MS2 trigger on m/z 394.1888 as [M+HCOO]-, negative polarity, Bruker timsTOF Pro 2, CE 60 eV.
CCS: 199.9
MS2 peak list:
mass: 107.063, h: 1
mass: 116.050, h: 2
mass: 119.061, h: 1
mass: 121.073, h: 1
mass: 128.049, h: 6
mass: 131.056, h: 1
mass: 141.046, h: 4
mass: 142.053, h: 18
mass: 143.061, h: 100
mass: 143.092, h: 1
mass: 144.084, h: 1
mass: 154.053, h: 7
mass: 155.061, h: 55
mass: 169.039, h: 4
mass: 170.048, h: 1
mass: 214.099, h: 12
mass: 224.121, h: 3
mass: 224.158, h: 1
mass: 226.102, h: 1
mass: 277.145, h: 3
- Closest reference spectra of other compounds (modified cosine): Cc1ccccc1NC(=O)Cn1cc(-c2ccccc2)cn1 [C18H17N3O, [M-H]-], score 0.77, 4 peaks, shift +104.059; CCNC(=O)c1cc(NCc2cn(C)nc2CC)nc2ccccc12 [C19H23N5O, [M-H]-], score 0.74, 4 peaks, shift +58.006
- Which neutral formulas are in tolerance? C20H23N5O (+1.0 ppm), C19H28ClN3O (-4.3 ppm), C9H25F2N7O5 (+5.9 ppm), C12H24FN7O4 (+9.2 ppm), C10H26F3N7OS (+9.8 ppm); 31 CHNOPSFCl formulas within 10 ppm
- Anyone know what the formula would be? C20H23N5O
- What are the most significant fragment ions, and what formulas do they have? 277.145 C17H17N4-; 214.099 C12H12N3O-; 155.061 C10H7N2-; 154.053 C10H6N2-; 143.061 C9H7N2-; 141.046 C9H5N2-; 128.049 C9H6N-
- Name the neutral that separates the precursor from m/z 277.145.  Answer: C4H7NO3
- Functional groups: amide, benzene ring, pyridine, pyrazole
- Please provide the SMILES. CCNC(=O)c1cc(NCc2c3c(nn2C)CCC3)nc2ccccc12
